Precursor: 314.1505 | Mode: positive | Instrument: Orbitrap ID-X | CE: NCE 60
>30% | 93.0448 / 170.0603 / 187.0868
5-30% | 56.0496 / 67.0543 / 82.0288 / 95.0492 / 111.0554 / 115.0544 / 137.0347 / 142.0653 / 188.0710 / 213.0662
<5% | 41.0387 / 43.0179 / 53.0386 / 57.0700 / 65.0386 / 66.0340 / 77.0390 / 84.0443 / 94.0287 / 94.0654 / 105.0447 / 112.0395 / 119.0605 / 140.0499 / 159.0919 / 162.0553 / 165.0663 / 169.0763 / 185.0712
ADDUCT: [M+H]+
FORMULA: C17H19N3O3
SMILES: O=C(NCC1CC(O)C1)Nc1cccc(Oc2ccccc2)n1
NAME: 1-(6-phenoxypyridin-2-yl)-3-{[(1r,3r)-3-hydroxycyclobutyl]methyl}urea
